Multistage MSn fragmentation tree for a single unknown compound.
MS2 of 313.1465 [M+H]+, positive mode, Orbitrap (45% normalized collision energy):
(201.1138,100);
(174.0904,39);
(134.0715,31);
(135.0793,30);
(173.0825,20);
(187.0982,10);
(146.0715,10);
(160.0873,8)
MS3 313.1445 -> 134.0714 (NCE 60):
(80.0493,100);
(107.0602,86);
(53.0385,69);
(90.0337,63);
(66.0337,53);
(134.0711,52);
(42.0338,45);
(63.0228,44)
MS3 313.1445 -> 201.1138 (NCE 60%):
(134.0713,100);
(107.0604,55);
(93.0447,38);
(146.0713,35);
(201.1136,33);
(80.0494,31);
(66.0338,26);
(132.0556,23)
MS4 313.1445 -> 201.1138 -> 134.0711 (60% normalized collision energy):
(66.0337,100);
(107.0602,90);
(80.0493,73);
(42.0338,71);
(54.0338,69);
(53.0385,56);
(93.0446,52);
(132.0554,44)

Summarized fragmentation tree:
C17H18FN4O+ -(C6H5FO)-> C11H13N4+
1. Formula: C17H17FN4O
2. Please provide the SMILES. Fc1ccc(OCCNc2nccn3nc(C4CC4)cc23)cc1
3. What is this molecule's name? 2-cyclopropyl-N-[2-(4-fluorophenoxy)ethyl]pyrazolo[1,5-a]pyrazin-4-amine
